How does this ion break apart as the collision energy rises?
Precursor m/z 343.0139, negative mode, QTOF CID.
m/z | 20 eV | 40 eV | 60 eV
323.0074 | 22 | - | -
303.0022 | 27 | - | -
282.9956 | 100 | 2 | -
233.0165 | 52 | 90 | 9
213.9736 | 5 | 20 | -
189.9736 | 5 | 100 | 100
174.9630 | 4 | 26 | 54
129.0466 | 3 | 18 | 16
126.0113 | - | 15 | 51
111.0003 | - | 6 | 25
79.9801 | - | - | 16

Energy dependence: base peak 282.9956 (C11H8ClN2O3S-) at low CE -> 189.9736 (C6H5ClNO2S-) at high CE.
- Adduct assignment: [M-H]-
- Can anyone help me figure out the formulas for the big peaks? 323.0074 C11H10ClF2N2O3S-; 303.0022 C11H9ClFN2O3S-; 282.9956 C11H8ClN2O3S-; 213.9736 C8H5ClNO2S-; 189.9736 C6H5ClNO2S-; 174.9630 C6H4ClO2S-; 129.0466 C5H6FN2O-; 79.9801 H2NO2S-
- Formula: C11H12ClF3N2O3S
- Enter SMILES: O=C(CC(F)(F)F)NCCNS(=O)(=O)c1cccc(Cl)c1
